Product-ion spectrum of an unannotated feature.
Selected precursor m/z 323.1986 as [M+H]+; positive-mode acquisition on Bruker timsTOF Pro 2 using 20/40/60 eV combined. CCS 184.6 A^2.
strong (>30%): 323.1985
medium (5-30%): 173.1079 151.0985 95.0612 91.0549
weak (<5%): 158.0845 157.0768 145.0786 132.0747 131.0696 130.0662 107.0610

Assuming [M+H]+, what neutral mass results? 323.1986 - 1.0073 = 322.1913 Da.
25 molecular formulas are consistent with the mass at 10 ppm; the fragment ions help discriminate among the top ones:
C18H22N6 +2.3 ppm, 85%
C17H27ClN4 -3.4 ppm, 85%
C15H26N6S -8.2 ppm, 85%
Parsimony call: C18H22N6 (+2.3 ppm, RDBE 11) beats C17H27ClN4, which covers the fragments equally but needs more heteroatom kinds.
Product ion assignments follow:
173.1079 C11H13N2+, loss of C7H10N4
158.0845 C10H10N2+, loss of C8H13N4
151.0985 C7H11N4+, loss of C11H12N2
107.0610 C6H7N2+, loss of C12H16N4
91.0549 C7H7+, loss of C11H16N6
Rough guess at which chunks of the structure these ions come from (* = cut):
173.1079 *C1C=C(c2ccnn2C)CC(*)CC1
151.0985 *N(*)c1cc(NC2CC2)ncn1
107.0610 *C=C(*)c1ccnn1C
Structure: Cn1nccc1C1=CC2CCC(C1)N2c1cc(NC2CC2)ncn1 (C18H22N6).
